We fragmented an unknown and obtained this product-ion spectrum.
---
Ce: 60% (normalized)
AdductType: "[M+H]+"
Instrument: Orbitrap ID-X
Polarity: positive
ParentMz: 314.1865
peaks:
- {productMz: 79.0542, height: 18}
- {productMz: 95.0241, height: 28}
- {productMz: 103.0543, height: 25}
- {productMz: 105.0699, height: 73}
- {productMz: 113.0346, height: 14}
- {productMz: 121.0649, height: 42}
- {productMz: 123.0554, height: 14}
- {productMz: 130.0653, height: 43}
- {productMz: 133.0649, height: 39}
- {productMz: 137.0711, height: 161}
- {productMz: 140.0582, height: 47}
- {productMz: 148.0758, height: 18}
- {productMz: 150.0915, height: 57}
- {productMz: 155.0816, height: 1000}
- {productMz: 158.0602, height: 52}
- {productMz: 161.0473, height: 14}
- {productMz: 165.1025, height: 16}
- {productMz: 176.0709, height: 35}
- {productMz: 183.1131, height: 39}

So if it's [M+H]+, the molecule itself is 314.1865 - 1.0073 = 313.1792 Da.
The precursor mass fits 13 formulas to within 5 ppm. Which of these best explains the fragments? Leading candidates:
C18H23N3O2 +0.6 ppm, 100%
C11H23N9S -1.6 ppm, 9%
C8H21F2N9O2 +1.9 ppm, 20%
C15H24FN3O3 -3.0 ppm, 92%
C16H28NO3P -4.7 ppm, 16%
Most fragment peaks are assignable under C18H23N3O2, so it is kept (+0.6 ppm, RDBE 9).
So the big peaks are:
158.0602 C10H8NO+, loss of C8H16N2O
150.0915 C9H12NO+, loss of C9H12N2O
137.0711 C7H9N2O+, loss of C11H15NO
130.0653 C9H8N+, loss of C9H16N2O2
105.0699 C8H9+, loss of C10H15N3O2
Fragment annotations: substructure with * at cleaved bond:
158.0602 *C(=O)N1CCc2ccc(*)cc2C1
150.0915 *N1CCc2ccc(O)cc2C1
137.0711 *C(=O)c1cc(C(C)C)nn1*
130.0653 *c1ccc2c(c1)CN(*)CC2
Structure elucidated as CCn1nc(C(C)C)cc1C(=O)N1CCc2ccc(O)cc2C1; its formula is C18H23N3O2.
